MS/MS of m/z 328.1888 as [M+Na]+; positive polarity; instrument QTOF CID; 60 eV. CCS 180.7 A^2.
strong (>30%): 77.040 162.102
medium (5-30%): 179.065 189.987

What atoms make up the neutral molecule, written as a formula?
C18H27NO3
MS2 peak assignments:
77.040 C6H5+
From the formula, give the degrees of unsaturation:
6
Molecular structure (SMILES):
O=C(O)CC1(CC(=O)N2CCCC3(CC=CCC3)C2)CCC1
